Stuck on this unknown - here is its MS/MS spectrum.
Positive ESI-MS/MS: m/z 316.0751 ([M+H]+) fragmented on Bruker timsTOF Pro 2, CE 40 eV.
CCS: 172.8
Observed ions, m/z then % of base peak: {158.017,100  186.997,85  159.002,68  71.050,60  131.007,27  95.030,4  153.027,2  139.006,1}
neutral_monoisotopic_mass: 315.0674. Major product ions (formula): 186.997 C8H5ClFO2+; 159.002 C7H5ClFO+; 158.017 C7H6ClFN+; 131.007 C6H5ClF+; 95.030 C6H4F+; 71.050 C4H7O+. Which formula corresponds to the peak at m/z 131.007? C6H5ClF+. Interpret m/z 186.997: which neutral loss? C6H11NO2. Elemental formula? C14H15ClFNO4. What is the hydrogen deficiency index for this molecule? 7. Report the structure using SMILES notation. O=C(CC1CCCO1)NC(C(=O)O)c1ccc(Cl)c(F)c1.
